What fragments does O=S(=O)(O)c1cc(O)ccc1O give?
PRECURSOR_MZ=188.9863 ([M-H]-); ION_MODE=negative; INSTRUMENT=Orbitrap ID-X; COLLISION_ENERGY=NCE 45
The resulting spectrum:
s (> 30 %): m/z 80.9648,79.9570
m (5–30 %): m/z 188.9862,109.0293,108.0215
w (≤ 5 %): m/z 125.0242,69.0342
